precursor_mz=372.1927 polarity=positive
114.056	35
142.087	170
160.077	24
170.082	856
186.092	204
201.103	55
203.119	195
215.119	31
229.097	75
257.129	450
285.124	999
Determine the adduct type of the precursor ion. [M+H]+
Best-fit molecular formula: C20H25N3O4
Major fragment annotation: 285.124 C16H17N2O3+, 257.129 C15H17N2O2+, 203.119 C12H15N2O+, 186.092 C12H12NO+, 170.082 C8H12NO3+
Suggested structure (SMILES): C1(c2nc3ccccc3o2)CCN(C(=O)CCC(=O)N2CCOCC2)CC1
MS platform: Bruker timsTOF Pro 2
Collision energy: 40 eV
CCS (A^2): 192.9
